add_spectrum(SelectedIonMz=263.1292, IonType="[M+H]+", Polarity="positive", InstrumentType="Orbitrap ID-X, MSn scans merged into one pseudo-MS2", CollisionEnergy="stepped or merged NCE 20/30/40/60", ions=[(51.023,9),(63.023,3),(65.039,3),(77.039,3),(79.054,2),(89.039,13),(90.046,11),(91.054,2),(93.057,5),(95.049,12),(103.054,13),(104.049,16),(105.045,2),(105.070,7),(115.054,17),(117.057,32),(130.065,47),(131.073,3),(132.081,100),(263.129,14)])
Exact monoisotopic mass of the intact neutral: 262.1218. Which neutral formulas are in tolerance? C16H14N4 (+0.3 ppm), C8H15F5N4 (+0.9 ppm), C12H19FO5 (+1.0 ppm), C13H15FN4O (-4.1 ppm); 6 CHNOPSFCl formulas within 5 ppm. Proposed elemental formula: C16H14N4. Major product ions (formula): 132.081 C9H10N+, 130.065 C9H8N+, 117.057 C8H7N+, 115.054 C9H7+, 104.049 C7H6N+, 103.054 C8H7+, 89.039 C7H5+, 51.023 C4H3+. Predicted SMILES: c1(C2=CCCN(c3cccc(C#N)n3)C2)ccncc1.
